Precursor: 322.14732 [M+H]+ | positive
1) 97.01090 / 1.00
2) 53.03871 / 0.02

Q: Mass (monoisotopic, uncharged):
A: 321.1399
Q: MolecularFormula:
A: C17H23NO3S
Q: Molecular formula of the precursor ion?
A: C17H24NO3S+
Q: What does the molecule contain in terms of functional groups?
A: alcohol, methoxy, secondary amine, benzene ring, thiophene
Q: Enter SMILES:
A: COc1cc(CNC(C)(C)CO)ccc1OCc1cccs1
Q: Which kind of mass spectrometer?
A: Orbitrap ID-X
Q: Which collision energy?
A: NCE 60
